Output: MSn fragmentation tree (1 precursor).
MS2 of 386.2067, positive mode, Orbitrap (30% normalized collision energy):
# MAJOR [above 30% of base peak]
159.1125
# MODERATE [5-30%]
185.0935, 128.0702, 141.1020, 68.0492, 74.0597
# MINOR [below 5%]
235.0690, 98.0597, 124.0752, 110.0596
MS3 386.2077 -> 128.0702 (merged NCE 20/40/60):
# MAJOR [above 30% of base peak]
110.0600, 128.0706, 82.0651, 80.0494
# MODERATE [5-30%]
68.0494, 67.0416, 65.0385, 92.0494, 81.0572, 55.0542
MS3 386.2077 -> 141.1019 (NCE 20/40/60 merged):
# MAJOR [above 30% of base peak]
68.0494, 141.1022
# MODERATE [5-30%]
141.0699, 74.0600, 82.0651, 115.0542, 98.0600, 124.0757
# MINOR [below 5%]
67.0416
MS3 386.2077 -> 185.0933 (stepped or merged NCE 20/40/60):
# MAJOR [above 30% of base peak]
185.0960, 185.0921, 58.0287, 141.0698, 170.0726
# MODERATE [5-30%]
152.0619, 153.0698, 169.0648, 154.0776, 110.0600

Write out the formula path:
C21H28N3O4+ -(C15H18N2O2)-> C6H10NO2+
C21H28N3O4+ -(C14H15NO3)-> C7H13N2O+
C21H28N3O4+ -(C13H15NO)-> C8H13N2O3+
{"adduct": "[M+H]+", "formula": "C21H27N3O4", "smiles": "C1(O)CN(C(=O)NCCc2ccc(OC)c3ccccc23)CC1CC(=O)NC"}
